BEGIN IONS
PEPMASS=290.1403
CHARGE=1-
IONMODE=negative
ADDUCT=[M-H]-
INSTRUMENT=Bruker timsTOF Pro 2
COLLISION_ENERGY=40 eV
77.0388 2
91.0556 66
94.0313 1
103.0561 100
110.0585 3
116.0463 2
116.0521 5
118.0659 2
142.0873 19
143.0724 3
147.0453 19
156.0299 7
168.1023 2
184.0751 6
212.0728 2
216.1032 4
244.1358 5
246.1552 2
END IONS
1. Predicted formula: C16H21NO4
2. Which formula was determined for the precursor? C16H20NO4-
3. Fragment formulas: 244.1358 C15H18NO2-; 184.0751 C12H10NO-; 156.0299 C6H6NO4-; 147.0453 C9H7O2-; 142.0873 C7H12NO2-; 116.0521 C8H6N-; 103.0561 C8H7-; 91.0556 C7H7-
4. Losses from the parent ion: CH2O2 (formic acid (or H2O + CO)) to 244.1358
5. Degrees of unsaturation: 7
6. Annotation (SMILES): COCC1(C(=O)NC(Cc2ccccc2)C(=O)O)CCC1
